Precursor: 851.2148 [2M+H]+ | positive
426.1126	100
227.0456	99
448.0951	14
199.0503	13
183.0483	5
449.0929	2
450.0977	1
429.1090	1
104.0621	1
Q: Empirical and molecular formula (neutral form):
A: C21H19N3O5S
Q: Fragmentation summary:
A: 227.0456 C12H7N2O3+; 199.0503 C11H7N2O2+
Q: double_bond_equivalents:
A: 14
Q: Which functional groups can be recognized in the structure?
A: amide; sulfone; benzene ring; furan; pyrimidine
Q: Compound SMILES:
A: CS(=O)(=O)CC(NC(=O)Cn1cnc2c(oc3ccccc32)c1=O)c1ccccc1
Q: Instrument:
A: Bruker timsTOF Pro 2
Q: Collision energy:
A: 20/40/60 eV combined
Q: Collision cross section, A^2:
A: 276.2
